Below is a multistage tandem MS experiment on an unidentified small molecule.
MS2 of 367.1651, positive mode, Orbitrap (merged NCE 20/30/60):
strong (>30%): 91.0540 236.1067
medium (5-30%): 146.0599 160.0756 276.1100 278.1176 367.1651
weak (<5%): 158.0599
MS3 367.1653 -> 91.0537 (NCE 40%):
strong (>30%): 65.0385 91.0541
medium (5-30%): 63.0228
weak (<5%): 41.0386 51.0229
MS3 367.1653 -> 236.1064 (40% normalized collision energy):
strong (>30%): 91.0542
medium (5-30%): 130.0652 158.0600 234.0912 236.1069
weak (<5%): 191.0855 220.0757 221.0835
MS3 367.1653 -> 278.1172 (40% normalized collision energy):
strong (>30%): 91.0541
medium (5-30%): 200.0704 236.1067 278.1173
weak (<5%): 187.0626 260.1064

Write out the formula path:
C21H23N2O4+ -(C14H16N2O4)-> C7H7+
C21H23N2O4+ -(C5H9NO3)-> C16H14NO+
C21H23N2O4+ -(C3H7NO2)-> C18H16NO2+
1. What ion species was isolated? [M+H]+
2. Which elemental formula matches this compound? C21H22N2O4
3. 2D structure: CC(NC(=O)CCn1ccc2ccc(OCc3ccccc3)cc21)C(=O)O
